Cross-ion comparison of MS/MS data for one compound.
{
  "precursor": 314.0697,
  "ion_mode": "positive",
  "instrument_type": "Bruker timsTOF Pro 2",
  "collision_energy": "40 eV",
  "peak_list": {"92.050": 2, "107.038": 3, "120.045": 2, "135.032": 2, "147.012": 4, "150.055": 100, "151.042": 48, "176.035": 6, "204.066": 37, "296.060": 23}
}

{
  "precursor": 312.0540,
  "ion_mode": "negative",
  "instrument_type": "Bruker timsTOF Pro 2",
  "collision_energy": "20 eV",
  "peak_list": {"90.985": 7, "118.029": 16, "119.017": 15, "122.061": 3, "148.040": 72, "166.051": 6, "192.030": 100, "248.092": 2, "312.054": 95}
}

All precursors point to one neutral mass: 313.0624 from 314.0697 as [M+H]+; 313.0613 from 312.0540 as [M-H]-.
FORMULA	C13H15NO6S
FRAGMENTS	from the [M-H]- precursor, 192.030 C9H6NO4-; 148.040 C8H6NO2-; 119.017 C4H7O2S-; 118.029 C7H4NO-; 90.985 C2H3O2S-
SMILES	COc1cc(NC(=O)C2CCCS2(=O)=O)ccc1C(=O)O
NAME	4-(1,1-dioxo-1lambda6-thiolane-2-amido)-2-methoxybenzoic acid
